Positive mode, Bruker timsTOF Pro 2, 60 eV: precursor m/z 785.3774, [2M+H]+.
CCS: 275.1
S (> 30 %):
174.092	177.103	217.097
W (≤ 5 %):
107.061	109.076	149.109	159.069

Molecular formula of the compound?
C22H24N4O3
Structure, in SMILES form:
COc1ccc2[nH]cc(CCNC(=O)Nc3ccc(NC(=O)C4CC4)cc3)c2c1
